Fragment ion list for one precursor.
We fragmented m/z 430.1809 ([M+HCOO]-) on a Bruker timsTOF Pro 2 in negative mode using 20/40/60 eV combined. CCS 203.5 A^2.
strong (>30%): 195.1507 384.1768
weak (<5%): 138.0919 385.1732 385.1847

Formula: C21H27N3O2S
Smiles: CC(=O)N1CCN(C(=O)NCc2csc3ccccc23)CC12CCCCC2
Name: 1-acetyl-N-[(1-benzothiophen-3-yl)methyl]-1,4-diazaspiro[5.5]undecane-4-carboxamide
